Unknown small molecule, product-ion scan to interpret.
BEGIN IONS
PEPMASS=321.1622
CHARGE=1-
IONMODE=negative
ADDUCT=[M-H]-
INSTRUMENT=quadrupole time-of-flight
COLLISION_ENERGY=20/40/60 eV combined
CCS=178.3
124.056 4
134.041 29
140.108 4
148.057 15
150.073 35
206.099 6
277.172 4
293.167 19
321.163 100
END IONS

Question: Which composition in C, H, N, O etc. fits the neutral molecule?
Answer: C17H23FN2O3
Question: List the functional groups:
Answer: carboxylic acid; lactam; tertiary amine; benzene ring; aryl fluoride
Question: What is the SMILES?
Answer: CCCN(CC(=O)O)C1CCCN(c2ccc(F)cc2C)C1=O
